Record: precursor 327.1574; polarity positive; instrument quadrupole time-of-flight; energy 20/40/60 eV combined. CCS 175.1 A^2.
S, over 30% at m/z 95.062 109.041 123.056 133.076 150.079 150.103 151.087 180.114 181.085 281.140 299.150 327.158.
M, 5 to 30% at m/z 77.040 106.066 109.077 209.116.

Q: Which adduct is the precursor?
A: [M+H]+
Q: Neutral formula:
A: C16H18N6O2
Q: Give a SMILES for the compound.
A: Cn1nccc1C1OCCC1NC(=O)Cn1nnc2ccccc21
Q: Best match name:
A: 2-(1H-1,2,3-benzotriazol-1-yl)-N-[(2S,3S)-2-(1-methyl-1H-pyrazol-5-yl)oxolan-3-yl]acetamide
